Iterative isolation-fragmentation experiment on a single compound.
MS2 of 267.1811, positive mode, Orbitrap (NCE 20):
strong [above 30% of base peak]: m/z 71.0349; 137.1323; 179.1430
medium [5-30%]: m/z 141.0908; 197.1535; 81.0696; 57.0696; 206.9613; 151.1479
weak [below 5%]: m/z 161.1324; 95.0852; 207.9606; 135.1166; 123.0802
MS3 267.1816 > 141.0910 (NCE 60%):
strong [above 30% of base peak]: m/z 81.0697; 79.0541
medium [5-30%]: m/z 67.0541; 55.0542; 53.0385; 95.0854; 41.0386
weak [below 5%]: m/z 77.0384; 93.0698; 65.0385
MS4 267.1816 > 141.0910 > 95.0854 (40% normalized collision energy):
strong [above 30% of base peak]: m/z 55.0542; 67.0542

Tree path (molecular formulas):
C13H23N4O2+ -(C5H10N4)-> C8H13O2+ -(CH2O2)-> C7H11+
1. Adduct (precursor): [M+H]+
2. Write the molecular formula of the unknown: C13H22N4O2
3. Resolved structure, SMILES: CC(C)(C)C1CCC(CC(=O)O)(n2cnnn2)CC1
